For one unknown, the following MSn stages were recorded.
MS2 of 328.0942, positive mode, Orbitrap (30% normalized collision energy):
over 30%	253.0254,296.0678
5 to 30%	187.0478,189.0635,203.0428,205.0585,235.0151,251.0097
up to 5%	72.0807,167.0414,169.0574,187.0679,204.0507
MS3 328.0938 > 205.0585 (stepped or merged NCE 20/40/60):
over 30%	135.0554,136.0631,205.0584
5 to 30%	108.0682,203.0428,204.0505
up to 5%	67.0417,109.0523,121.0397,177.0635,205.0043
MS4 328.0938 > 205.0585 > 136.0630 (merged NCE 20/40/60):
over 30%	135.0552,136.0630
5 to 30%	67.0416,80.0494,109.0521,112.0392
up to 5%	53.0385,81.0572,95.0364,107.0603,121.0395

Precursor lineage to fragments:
C11H17F3N3O3S+ -(C3H9NO2S)-> C8H8F3N2O+
ADDUCT: [M+H]+
FORMULA: C11H16F3N3O3S
SMILES: CCNS(=O)(=O)c1ccc(C(F)(F)F)nc1NCCOC
